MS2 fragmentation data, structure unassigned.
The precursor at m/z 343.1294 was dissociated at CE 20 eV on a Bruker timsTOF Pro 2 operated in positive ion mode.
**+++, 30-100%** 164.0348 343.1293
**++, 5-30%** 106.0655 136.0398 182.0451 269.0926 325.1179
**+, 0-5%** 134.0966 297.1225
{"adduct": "[M+H]+", "neutral_mass": "342.1216", "precursor_ion": "C18H19N2O5+", "fragments": "325.1179 C18H17N2O4+, 164.0348 C8H6NO3+, 106.0655 C7H8N+", "neutral_losses": "H2O (water) to 325.1179", "formula": "C18H18N2O5", "rdbe": "11", "groups": "carboxylic acid; amide; benzene ring; pyridine", "smiles": "c1(CC(C)C(=O)O)ccc(NC(=O)c2ccc3c(n2)OCCO3)cc1"}
